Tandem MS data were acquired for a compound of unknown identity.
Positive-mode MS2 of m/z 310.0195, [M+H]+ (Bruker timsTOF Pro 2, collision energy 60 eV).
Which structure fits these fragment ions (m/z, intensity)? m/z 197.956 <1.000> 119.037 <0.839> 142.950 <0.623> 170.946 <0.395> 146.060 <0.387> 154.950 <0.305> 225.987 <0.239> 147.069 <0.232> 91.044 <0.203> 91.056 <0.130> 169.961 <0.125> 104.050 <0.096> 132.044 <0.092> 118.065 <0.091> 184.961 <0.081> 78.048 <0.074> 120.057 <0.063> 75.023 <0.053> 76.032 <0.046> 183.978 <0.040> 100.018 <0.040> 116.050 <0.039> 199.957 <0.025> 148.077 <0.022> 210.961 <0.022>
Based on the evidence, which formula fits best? C12H12BrN3O2. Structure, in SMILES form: Cc1nnc(CN2CCOc3ccc(Br)cc32)o1.
